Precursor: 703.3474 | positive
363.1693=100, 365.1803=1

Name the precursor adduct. [2M+Na]+
Determine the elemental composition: C20H24N2O3
Number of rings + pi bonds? 10
Which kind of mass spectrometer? Bruker timsTOF Pro 2
CE: 20 eV
CCS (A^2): 273.2
